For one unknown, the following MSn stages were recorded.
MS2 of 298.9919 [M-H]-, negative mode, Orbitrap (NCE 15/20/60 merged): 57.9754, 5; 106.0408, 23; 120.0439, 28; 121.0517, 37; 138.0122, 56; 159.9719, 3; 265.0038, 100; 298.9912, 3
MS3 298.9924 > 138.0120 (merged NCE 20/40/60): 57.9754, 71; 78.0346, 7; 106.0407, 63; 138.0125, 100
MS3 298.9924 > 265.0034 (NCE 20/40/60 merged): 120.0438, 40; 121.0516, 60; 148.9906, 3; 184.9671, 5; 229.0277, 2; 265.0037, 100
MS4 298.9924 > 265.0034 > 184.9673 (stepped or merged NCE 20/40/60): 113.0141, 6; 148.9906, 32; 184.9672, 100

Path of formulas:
C11H9Cl2N4S- -(C4H4ClN3S)-> C7H5ClN-
C11H9Cl2N4S- -(H2S)-> C11H7Cl2N4- -(C4H4N2)-> C7H3Cl2N2-
Formula: C11H10Cl2N4S
Smiles: N(c1cc(Cl)ccc1Cl)C1Nc2cc(C)nn2S1
Name: N-(2,5-dichlorophenyl)-6-methyl-1,2-dihydropyrazolo[1,5-b][1,2,4]thiadiazol-2-amine
